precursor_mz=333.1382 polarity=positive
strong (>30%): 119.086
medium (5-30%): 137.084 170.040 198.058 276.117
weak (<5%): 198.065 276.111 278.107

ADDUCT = [M+H]+
NEUTRAL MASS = 332.1307
CANDIDATE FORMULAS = C16H20N4O2S (+0.7 ppm), C11H23F2N2O5P (-1.0 ppm), C14H27Cl2FO3 (-3.6 ppm), C16H17FN4O3 (+7.4 ppm); 63 CHNOPSFCl formulas within 10 ppm
FORMULA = C16H20N4O2S
FRAGMENTS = 276.117 C14H18N3OS+; 170.040 C6H8N3OS+; 119.086 C9H11+
SMILES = Cc1cccc(C)c1CN(C)C(=O)NCc1nc(C(N)=O)cs1
INSTRUMENT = Bruker timsTOF Pro 2
COLLISION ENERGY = 20 eV
CCS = 185.4
